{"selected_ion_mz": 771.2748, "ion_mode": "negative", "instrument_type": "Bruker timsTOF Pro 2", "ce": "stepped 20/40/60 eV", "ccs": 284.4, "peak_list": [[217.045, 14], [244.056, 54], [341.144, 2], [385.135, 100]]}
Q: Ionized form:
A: [2M-H]-
Q: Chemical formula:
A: C19H22N4O3S
Q: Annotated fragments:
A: 244.056 C12H10N3OS-, 217.045 C11H9N2OS-
Q: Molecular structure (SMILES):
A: CCC1(CNC(=O)Nc2nc(-c3ccc4c(c3)CCC(=O)N4)cs2)COC1
